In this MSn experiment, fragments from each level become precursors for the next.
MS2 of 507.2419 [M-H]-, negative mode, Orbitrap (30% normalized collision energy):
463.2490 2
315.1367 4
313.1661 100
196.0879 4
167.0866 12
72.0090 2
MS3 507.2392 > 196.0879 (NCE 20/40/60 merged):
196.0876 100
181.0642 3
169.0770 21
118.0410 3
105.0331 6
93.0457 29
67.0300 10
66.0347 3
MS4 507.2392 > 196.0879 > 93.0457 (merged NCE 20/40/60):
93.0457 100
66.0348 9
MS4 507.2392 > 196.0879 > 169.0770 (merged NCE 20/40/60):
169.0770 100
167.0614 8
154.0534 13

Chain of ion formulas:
C31H31N4O3- -(C19H21NO3)-> C12H10N3- -(C7H5N)-> C5H5N2-
C31H31N4O3- -(C19H21NO3)-> C12H10N3- -(CHN)-> C11H9N2-
Q: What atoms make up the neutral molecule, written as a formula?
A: C31H32N4O3
Q: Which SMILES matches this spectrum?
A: Cc1cc(Cn2cnc3c2CC(C(=O)O)N(C(=O)C(c2ccccc2)c2ccccc2)C3)ccc1N(C)C
